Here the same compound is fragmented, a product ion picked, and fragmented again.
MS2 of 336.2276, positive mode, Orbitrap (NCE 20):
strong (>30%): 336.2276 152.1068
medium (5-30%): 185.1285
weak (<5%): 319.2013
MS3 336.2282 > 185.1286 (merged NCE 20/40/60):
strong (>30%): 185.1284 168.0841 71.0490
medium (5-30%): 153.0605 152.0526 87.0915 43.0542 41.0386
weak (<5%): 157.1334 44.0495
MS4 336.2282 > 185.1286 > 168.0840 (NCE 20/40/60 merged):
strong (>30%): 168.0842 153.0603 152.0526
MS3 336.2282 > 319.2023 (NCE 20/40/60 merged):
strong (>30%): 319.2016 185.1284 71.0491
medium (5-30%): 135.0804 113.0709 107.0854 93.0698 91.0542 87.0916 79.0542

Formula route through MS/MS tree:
C18H30N3O3+ -(C9H13NO)-> C9H17N2O2+
C18H30N3O3+ -(H3N)-> C18H27N2O3+
Question: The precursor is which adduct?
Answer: [M+H]+
Question: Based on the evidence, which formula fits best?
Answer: C18H29N3O3
Question: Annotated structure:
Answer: O=C(CC1CC2CCC(C1)N2)N1CCN(C(=O)C2CCCO2)CC1
